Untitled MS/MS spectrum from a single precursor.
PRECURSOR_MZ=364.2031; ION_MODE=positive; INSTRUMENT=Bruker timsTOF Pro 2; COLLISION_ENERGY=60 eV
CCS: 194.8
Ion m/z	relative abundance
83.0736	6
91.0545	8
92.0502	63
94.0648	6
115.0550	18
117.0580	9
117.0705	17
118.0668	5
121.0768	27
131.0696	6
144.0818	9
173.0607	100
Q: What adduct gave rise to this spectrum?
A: [M+H]+
Q: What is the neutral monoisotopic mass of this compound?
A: 363.1947
Q: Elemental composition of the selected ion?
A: C22H26N3O2+
Q: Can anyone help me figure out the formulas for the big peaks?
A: 173.0607 C11H9O2+, 144.0818 C10H10N+, 121.0768 C7H9N2+, 117.0705 C9H9+, 117.0580 C8H7N+, 115.0550 C9H7+, 94.0648 C6H8N+, 92.0502 C6H6N+
Q: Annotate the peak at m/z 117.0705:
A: C9H9+
Q: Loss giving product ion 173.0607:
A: C11H17N3
Q: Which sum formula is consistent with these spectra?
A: C22H25N3O2
Q: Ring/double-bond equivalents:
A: 12
Q: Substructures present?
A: amide; tertiary amine; benzene ring; pyridine; piperidine; furan
Q: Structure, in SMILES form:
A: Cc1c(C(=O)NC2CCN(Cc3ccccn3)CC2)oc2c(C)cccc12
Q: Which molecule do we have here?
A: 3,7-dimethyl-N-{1-[(pyridin-2-yl)methyl]piperidin-4-yl}-1-benzofuran-2-carboxamide
